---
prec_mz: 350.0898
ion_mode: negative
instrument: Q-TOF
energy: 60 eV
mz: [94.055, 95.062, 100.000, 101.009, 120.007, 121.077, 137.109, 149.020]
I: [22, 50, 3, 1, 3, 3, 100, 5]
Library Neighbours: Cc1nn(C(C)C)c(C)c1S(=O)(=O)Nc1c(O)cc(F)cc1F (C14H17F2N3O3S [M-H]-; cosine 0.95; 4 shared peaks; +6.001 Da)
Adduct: [M-H]-
Formula: C12H16F3N5O2S
Fragments: 137.109 C8H13N2-; 120.007 C4HF3N-; 95.062 C5H7N2-
Smiles: Cc1nn(C(C)C)c(C)c1S(=O)(=O)Nc1cc(C(F)(F)F)n[nH]1
Name: 3,5-dimethyl-1-(propan-2-yl)-N-[3-(trifluoromethyl)-1H-pyrazol-5-yl]-1H-pyrazole-4-sulfonamide
